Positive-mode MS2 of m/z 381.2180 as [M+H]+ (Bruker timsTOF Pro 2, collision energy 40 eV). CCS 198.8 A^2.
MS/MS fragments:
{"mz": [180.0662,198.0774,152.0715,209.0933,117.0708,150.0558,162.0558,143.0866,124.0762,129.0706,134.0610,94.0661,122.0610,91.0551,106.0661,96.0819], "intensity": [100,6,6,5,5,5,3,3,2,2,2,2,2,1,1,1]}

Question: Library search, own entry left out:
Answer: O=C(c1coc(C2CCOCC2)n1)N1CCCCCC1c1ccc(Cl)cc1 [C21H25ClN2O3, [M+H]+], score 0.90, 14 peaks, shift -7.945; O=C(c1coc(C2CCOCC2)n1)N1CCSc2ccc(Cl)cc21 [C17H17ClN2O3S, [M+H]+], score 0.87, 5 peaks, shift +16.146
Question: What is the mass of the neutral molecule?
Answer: 380.2100
Question: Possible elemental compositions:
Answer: C16H34ClN4O2P (-0.2 ppm), C23H28N2O3 (+1.9 ppm), C15H29F5N2O3 (+2.3 ppm), C23H31ClF2 (+6.5 ppm); 53 CHNOPSFCl formulas within 10 ppm
Question: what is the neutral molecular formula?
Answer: C23H28N2O3
Question: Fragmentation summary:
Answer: 209.0933 C10H13N2O3+; 180.0662 C9H10NO3+; 162.0558 C9H8NO2+; 152.0715 C8H10NO2+; 150.0558 C8H8NO2+; 117.0708 C9H9+
Question: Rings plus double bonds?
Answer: 11
Question: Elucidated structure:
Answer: O=C(c1coc(C2CCOCC2)n1)N1CC2(CCCCC2)C1c1ccccc1
